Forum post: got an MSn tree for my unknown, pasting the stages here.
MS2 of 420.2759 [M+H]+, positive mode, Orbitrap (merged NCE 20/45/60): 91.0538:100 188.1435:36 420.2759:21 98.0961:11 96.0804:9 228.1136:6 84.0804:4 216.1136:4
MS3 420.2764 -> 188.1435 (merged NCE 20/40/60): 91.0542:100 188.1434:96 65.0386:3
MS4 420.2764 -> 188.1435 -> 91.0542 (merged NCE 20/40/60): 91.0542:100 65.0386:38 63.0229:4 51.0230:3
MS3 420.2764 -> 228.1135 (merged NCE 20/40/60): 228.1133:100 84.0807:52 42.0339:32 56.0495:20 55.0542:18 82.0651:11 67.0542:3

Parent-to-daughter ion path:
C25H34N5O+ -(C12H16N4O)-> C13H18N+ -(C6H11N)-> C7H7+
C25H34N5O+ -(C12H20N2)-> C13H14N3O+
Question: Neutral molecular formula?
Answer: C25H33N5O
Question: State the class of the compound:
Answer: Organoheterocyclic compounds > Piperidines > Benzylpiperidines
Question: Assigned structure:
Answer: CC1CN(CC2CCN(Cc3ccccc3)CC2)C(=O)N(c2cccc(C(=N)N)c2)C1
